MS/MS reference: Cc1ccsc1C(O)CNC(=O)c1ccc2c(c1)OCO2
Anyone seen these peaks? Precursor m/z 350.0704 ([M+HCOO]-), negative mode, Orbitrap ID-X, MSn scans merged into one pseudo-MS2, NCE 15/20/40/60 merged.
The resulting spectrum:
**High (over 30%)** 44.9977 [CHO2-], 84.0090 [C3H2NO2-], 91.0189 [C6H3O-], 97.0117 [C5H5S-], 206.0455 [C10H8NO4-], 304.0641 [C15H14NO4S-]
**Mid (5 to 30%)** 41.9984 [CNO-], 65.0032, 70.9961, 93.0346 [C6H5O-], 121.0295 [C7H5O2-], 148.0403 [C8H6NO2-], 177.0192 [C9H5O4-], 178.0509 [C9H8NO3-]
**Low (up to 5%)** 96.0040 [C5H4S-], 176.0352 [C9H6NO3-]
